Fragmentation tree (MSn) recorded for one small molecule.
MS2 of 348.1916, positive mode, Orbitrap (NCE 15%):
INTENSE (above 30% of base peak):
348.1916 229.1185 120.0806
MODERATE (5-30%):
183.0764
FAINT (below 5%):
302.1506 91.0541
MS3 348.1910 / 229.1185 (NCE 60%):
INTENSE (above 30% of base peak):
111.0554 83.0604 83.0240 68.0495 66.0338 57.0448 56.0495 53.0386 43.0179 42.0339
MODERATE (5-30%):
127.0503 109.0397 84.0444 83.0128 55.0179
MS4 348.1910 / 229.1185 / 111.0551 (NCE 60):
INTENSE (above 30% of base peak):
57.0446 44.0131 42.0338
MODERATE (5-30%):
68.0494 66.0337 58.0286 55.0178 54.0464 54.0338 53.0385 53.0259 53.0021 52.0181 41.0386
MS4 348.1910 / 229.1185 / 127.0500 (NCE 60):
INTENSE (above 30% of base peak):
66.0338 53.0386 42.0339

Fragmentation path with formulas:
C18H26N3O4+, minus C8H9N gives C10H17N2O4+, minus C5H10O3 gives C5H7N2O+
C18H26N3O4+, minus C8H9N gives C10H17N2O4+, minus C5H10O2 gives C5H7N2O2+
1. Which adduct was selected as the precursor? [M+H]+
2. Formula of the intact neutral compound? C18H25N3O4
3. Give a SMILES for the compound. CCOC(=O)NN=C1CCN(Cc2ccccc2)CC1C(=O)OCC
